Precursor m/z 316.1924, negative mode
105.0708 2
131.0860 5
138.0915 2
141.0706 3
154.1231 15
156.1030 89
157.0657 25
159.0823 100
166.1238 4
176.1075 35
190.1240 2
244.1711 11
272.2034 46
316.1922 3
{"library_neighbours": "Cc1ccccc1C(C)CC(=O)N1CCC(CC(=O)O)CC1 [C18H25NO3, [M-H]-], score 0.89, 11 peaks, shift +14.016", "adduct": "[M-H]-", "formula": "C19H27NO3", "fragments": "272.2034 C18H26NO-; 159.0823 C11H11O-; 156.1030 C8H14NO2-", "smiles": "OC(=O)CC1CCCN(C(=O)CCc2ccc(C)cc2C)CC1", "name": "2-{1-[3-(2,4-dimethylphenyl)propanoyl]azepan-4-yl}acetic acid", "instrument": "Bruker timsTOF Pro 2", "collision_energy": "40 eV", "ccs": "182.6"}
